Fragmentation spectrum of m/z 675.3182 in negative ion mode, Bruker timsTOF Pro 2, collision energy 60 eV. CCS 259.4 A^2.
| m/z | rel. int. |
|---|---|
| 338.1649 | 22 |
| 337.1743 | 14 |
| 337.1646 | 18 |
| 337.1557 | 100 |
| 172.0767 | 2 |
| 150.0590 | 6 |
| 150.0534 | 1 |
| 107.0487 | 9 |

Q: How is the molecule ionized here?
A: [2M-H]-
Q: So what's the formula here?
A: C20H22N2O3
Q: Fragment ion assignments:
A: 337.1557 C20H21N2O3-; 107.0487 C7H7O-
Q: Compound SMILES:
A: Cc1c(O)cccc1C(=O)NCC1CC(=O)N(C)C1c1ccccc1
